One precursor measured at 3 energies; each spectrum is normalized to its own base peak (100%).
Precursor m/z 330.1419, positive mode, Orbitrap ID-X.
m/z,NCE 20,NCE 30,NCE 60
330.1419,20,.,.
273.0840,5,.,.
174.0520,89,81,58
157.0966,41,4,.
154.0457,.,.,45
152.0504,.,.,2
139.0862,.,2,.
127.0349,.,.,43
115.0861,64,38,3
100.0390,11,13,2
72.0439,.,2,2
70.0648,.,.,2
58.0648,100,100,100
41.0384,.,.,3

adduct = [M+H]+
fragments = 174.0520 C8H7F3N+; 157.0966 C7H13N2O2+; 154.0457 C8H6F2N+; 127.0349 C7H5F2+; 115.0861 C5H11N2O+; 100.0390 C4H6NO2+; 58.0648 C3H8N+
formula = C15H18F3N3O2
smiles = C1CC1NC(=O)CNC(=O)CC(N)Cc1cc(F)c(F)cc1F
